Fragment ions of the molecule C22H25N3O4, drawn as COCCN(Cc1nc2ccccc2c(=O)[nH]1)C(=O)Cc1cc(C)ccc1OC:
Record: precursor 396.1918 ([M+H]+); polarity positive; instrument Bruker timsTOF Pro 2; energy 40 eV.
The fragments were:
Strong (over 30%)	234.1245 [C12H16N3O2+], 147.0560 [C8H7N2O+], 135.0812 [C9H11O+], 88.0757 [C4H10NO+]
Medium (5 to 30%)	202.0979 [C11H12N3O+], 105.0704 [C8H9+]
Weak (up to 5%)	107.0861 [C8H11+], 79.0544 [C6H7+]
